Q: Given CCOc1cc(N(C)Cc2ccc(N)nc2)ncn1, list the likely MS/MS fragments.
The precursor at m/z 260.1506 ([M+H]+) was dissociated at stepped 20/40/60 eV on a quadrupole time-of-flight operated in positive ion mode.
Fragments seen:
strong (>30%): 107.061 [C6H7N2+] 126.067 [C5H8N3O+] 154.098 [C7H12N3O+] 260.152 [C13H18N5O+]
medium (5-30%): 80.050 [C5H6N+] 82.029 92.038 [C5H4N2+] 166.098 [C8H12N3O+]
weak (<5%): 109.076 [C6H9N2+] 138.067 [C6H8N3O+]
Collision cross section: 159.7
